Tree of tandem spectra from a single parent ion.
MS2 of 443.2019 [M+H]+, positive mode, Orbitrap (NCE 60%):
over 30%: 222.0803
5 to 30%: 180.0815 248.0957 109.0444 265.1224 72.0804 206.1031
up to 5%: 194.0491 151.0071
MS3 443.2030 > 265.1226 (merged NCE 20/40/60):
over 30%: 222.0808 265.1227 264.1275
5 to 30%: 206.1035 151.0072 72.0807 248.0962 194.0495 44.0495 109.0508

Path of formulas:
C22H28FN6OS+ -(C11H11FO)-> C11H17N6S+
Q: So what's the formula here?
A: C22H27FN6OS
Q: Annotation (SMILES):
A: CC(C)Sc1nc(N2CCCC2)c2cnn(CCNC(=O)Cc3ccc(F)cc3)c2n1
